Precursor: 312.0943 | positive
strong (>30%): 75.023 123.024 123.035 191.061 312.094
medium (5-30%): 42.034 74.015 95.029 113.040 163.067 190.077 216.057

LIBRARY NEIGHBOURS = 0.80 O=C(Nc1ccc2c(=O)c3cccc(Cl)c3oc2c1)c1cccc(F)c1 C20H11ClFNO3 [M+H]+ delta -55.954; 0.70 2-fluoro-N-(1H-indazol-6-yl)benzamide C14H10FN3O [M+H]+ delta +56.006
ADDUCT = [M+H]+
NEUTRAL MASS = 311.0870
FORMULA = C17H11F2N3O
FRAGMENTS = 216.057 C11H7FN3O+; 190.077 C10H9FN3+; 123.024 C7H4FO+; 95.029 C6H4F+; 75.023 C6H3+
RDBE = 13
SMILES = O=C(Nc1cnc(-c2ccc(F)cc2)nc1)c1ccc(F)cc1
INSTRUMENT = Orbitrap ID-X, MSn scans merged into one pseudo-MS2
COLLISION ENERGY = stepped or merged NCE 20/40/45/60
